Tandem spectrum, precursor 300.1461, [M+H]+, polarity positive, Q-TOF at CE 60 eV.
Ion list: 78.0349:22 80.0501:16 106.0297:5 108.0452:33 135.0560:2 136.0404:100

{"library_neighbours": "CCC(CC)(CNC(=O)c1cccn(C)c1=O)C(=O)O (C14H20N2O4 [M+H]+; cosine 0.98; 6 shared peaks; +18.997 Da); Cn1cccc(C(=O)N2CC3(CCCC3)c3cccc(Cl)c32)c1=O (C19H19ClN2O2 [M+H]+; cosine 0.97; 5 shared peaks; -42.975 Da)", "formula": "C15H17N5O2", "smiles": "N1(C(=O)c2cccn(C)c2=O)CCN(c2ncccn2)CC1", "name": "1-methyl-3-[4-(pyrimidin-2-yl)piperazine-1-carbonyl]-1,2-dihydropyridin-2-one"}
